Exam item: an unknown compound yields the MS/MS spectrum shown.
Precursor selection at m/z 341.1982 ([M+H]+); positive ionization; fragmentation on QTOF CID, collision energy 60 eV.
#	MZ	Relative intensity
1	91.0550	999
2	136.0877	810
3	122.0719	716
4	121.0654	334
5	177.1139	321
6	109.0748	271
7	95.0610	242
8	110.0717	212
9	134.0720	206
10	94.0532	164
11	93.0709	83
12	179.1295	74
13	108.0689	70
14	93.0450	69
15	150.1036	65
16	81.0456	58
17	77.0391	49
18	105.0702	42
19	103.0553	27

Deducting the [M+H]+ adduct from the precursor gives 341.1982 - 1.0073 = 340.1909 Da.
Entry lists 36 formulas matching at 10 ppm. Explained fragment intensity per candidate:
C16H25FN4O3 -0.4 ppm, 100%
C12H24N10S +0.9 ppm, 100%
C19H24N4O2 +2.9 ppm, 100%
C14H25ClN8 +5.4 ppm, 100%
C14H22F2N8 -7.7 ppm, 100%
No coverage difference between C19H24N4O2 and C12H24N10S was observed; formula = C19H24N4O2 (+2.9 ppm, RDBE 10).
Candidate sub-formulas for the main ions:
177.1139 C9H13N4+, loss of C10H12O2
136.0877 C7H10N3+, loss of C12H15NO2
122.0719 C6H8N3+, loss of C13H17NO2
121.0654 C8H9O+, loss of C11H16N4O
109.0748 C6H9N2+, loss of C13H16N2O2
95.0610 C5H7N2+, loss of C14H18N2O2
91.0550 C7H7+, loss of C12H18N4O2; benzyl/tropylium
Compound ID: 3-(2-methoxyphenyl)-1-[4-(2-methylpyrimidin-4-yl)piperazin-1-yl]propan-1-one; molecular formula C19H24N4O2; SMILES COc1ccccc1CCC(=O)N1CCN(c2ccnc(C)n2)CC1
